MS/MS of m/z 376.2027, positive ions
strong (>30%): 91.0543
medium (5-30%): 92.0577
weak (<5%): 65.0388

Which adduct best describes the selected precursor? [M+H]+
Molecule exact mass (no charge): 375.1947
Formulas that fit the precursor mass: C17H31Cl2N5 (-0.6 ppm), C15H27ClFN7O (+1.2 ppm), C23H25N3O2 (+2.0 ppm), C21H30NO3P (-2.4 ppm), C14H32F2N3O2PS (+8.9 ppm); 59 CHNOPSFCl formulas within 10 ppm
What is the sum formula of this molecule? C23H25N3O2
Label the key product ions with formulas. 91.0543 C7H7+
Deduced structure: Cc1ccc(-c2nn(Cc3ccccc3)cc2C(=O)NCC2CCCO2)cc1
Which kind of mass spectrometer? Bruker timsTOF Pro 2
Energy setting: 60 eV
Collision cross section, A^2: 198.7
